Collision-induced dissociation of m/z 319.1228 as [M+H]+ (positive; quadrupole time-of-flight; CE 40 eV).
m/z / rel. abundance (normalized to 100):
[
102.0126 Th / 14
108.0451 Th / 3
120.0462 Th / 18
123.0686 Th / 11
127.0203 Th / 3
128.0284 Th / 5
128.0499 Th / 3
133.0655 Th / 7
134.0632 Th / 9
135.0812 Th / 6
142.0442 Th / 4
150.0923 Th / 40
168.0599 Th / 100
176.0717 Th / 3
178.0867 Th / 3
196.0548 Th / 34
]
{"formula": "C15H18N4O2S", "smiles": "COc1ccccc1NC(=O)C(C)Sc1nncn1C1CC1"}
